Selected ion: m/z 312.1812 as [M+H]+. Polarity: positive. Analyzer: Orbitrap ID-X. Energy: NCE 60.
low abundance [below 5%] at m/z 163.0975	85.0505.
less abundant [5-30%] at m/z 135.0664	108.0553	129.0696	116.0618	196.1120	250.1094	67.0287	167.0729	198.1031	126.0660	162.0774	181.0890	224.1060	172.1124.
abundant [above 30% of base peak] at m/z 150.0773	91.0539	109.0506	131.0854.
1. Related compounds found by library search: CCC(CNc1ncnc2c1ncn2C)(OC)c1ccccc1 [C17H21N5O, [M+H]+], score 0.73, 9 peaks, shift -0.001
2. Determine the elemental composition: C17H21N5O
3. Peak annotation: 150.0773 C6H8N5+; 135.0664 C6H7N4+; 131.0854 C10H11+; 129.0696 C10H9+; 91.0539 C7H7+
4. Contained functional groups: methoxy; benzene ring; pyrimidine
5. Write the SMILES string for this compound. CCC(CNc1cc(C)nc2ncnn12)(OC)c1ccccc1
